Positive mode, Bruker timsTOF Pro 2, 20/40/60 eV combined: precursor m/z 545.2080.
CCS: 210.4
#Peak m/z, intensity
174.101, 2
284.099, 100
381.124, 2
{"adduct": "[2M+Na]+", "formula": "C11H14F3N3O", "name": "3,3,3-trifluoro-1-{2-[(1H-pyrazol-1-yl)methyl]pyrrolidin-1-yl}propan-1-one", "smiles": "O=C(CC(F)(F)F)N1CCCC1Cn1cccn1"}
